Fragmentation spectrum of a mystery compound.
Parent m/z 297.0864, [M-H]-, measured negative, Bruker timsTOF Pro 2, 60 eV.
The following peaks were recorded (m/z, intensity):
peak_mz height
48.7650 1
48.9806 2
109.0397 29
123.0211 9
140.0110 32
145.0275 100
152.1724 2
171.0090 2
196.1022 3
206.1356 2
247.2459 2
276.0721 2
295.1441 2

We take [M-H]-, so the intact neutral weighs 297.0864 + 1.0073 = 298.0937 Da.
formula_candidates=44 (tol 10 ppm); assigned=C14H13F3N2O2; error=+2.6 ppm; rdbe=8
Working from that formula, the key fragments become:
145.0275 C7H4F3-, loss of C7H8N2O2
123.0211 C5H3N2O2-, loss of C9H9F3
109.0397 C5H5N2O-, loss of C9H7F3O
Formula C14H13F3N2O2 - structure Cc1noc(C)c1C(=O)NCc1ccc(C(F)(F)F)cc1.
